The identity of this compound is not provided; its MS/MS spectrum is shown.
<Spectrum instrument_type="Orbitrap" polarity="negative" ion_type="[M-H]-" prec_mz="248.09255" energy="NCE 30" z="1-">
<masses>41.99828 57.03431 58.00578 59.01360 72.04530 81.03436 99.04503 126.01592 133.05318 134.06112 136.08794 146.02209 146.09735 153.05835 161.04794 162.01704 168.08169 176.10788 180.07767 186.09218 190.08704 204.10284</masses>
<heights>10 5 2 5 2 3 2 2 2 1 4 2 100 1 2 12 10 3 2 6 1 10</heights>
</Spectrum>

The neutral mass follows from [M-H]- as 248.09255 + 1.0073 = 249.0998 Da.
Even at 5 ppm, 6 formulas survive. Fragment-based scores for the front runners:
C11H17F2NOS -0.3 ppm, 69%
C13H15NO4 -1.1 ppm, 89%
C8H16ClN5O2 +2.3 ppm, 17%
C7H16N5O3P +3.0 ppm, 76%
C14H16FNS +4.3 ppm, 60%
The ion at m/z 168.08169 discriminates the candidates: C13H15NO4 gives C12H10N-, while C7H16N5O3P offers no subformula.
C13H15NO4 (-1.1 ppm, RDBE 7) gives the best fit to the product ions.
Explaining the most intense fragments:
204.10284 C12H14NO2-, loss of carbon dioxide (CO2)
186.09218 C12H12NO-, loss of CH2O3
176.10788 C11H14NO-, loss of C2O3
168.08169 C12H10N-, loss of CH4O4
146.09735 C10H12N-, loss of C3H2O4
81.03436 C5H5O-, loss of C8H9NO3
59.01360 C2H3O2-, loss of C11H11NO2; acetate or sugar cross-ring ion
57.03431 C3H5O-, loss of C10H9NO3
41.99828 CNO-, loss of C12H14O3; cyanate
Suggested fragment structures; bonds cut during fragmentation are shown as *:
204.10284 *C1C(C)OCC(=O)N1Cc1ccccc1
57.03431 *COC(*)C
This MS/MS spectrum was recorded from CC1OCC(=O)N(Cc2ccccc2)C1C(=O)O, which has the formula C13H15NO4.
